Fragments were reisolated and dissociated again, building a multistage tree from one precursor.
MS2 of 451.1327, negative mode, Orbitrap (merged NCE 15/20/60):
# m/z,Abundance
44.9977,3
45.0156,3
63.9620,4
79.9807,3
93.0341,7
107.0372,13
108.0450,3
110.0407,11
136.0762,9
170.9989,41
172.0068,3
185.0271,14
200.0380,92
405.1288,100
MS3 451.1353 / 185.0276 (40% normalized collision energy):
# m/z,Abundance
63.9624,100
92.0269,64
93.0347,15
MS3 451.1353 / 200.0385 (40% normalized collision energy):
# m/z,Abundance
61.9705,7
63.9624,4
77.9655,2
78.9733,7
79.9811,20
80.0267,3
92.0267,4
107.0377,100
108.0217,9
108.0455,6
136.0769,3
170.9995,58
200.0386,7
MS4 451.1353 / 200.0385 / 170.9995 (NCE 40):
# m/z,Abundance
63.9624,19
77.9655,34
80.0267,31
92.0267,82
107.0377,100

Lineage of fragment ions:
C21H24FN2O6S-, minus C13H15FN2O3 gives C8H9O3S-
C21H24FN2O6S-, minus C13H14FNO3 gives C8H10NO3S-, minus C2H5 gives C6H5NO3S-
Name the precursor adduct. [M+HCOO]-. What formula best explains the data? C20H23FN2O4S. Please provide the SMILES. CCOc1cccc(S(=O)(=O)N2CCC(C(=O)Nc3ccc(F)cc3)CC2)c1.
